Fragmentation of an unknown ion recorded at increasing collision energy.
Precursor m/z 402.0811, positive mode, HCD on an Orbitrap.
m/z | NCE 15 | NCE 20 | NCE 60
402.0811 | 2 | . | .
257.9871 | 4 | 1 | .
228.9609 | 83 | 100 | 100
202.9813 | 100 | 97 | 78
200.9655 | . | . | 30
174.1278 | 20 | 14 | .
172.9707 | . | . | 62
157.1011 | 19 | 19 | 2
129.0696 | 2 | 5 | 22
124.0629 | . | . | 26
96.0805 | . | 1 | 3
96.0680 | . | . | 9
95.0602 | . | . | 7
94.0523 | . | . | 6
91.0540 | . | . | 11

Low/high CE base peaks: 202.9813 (C6H8BrN2O+) / 228.9609 (C7H6BrN2O2+).
What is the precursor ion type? [M+H]+. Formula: C19H20BrN3O2. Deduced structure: Cn1cc(Br)cc(NC(=O)N2CC3(CCC3)C2c2ccccc2)c1=O.
